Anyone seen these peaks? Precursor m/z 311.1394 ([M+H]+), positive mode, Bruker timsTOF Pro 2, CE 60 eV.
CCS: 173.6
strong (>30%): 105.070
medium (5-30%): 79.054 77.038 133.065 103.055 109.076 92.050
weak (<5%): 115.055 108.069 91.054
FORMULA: C18H18N2O3
SMILES: CC(=O)Nc1cccc(NC(=O)C2CCOc3ccccc32)c1
